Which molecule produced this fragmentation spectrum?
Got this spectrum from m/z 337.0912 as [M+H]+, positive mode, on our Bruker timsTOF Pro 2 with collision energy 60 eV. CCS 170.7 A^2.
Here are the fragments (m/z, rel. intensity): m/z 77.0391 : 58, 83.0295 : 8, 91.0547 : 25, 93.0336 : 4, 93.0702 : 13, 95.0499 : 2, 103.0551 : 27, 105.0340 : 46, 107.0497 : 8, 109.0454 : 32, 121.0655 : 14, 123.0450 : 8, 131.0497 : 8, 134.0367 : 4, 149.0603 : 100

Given [M+H]+, one obtains M = 337.0912 - 1.0073 = 336.0839 Da.
10 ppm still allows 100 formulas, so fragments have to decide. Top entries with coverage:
C8H11F3N10S -0.5 ppm, 100%
C14H18F2O5S -1.1 ppm, 100%
C10H9FN10O3 -1.2 ppm, 100%
C17H17FO4S +2.3 ppm, 100%
Fragment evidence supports C17H17FO4S and C8H11F3N10S equally; accepted formula C17H17FO4S at +2.3 ppm with RDBE 9.
Fragment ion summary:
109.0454 C7H6F+, loss of C10H12O4S; fluorobenzyl
105.0340 C7H5O+, loss of C10H13FO3S
93.0702 C7H9+, loss of C10H9FO4S
91.0547 C7H7+, loss of C10H11FO4S; benzyl/tropylium
77.0391 C6H5+, loss of C11H13FO4S; phenyl
Best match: 5-{[(5-fluoro-2-methoxyphenyl)methanesulfinyl]methyl}-2,3-dihydro-1,4-benzodioxine (C17H17FO4S), SMILES c1ccc2c(c1CS(=O)Cc1cc(F)ccc1OC)OCCO2
Be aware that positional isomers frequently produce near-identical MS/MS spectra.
